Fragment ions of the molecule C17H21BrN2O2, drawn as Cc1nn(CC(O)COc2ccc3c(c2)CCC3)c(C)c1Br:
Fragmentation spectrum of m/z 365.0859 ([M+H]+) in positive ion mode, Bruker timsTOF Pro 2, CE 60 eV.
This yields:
high (30-100%)	91.054 [C7H7+] 115.055 [C9H7+] 117.070 [C9H9+] 186.987 [C6H8BrN2+]
mid (5-30%)	95.061 [C5H7N2+] 96.068 [C5H8N2+] 174.987 [C5H8BrN2+]
